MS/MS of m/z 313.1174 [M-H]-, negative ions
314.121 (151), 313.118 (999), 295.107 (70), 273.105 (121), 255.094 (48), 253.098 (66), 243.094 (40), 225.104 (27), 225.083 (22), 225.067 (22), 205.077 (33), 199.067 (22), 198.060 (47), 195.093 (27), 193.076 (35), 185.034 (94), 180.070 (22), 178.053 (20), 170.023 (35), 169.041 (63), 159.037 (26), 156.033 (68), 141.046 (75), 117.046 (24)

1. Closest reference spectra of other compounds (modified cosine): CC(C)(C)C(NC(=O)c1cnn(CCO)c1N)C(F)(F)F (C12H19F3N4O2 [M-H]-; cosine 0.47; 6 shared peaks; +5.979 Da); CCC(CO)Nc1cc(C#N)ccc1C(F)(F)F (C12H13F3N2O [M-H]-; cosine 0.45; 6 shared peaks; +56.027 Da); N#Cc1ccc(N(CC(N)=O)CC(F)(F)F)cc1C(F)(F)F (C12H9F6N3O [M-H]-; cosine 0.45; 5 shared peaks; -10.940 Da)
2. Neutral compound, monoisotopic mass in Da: 314.1242
3. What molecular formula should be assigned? C15H17F3N2O2
4. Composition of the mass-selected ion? C15H16F3N2O2-
5. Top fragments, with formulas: 295.107 C15H14F3N2O-, 273.105 C15H14FN2O2-, 255.094 C15H12FN2O-, 253.098 C15H13N2O2-, 185.034 C8H4F3N2-
6. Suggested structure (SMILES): N#Cc1ccc(C(F)(F)F)c(NCC2(CCO)CCOC2)c1
7. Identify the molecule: 3-({[3-(2-hydroxyethyl)oxolan-3-yl]methyl}amino)-4-(trifluoromethyl)benzonitrile
8. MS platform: Bruker timsTOF Pro 2
9. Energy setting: 20/40/60 eV combined
10. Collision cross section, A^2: 165.0
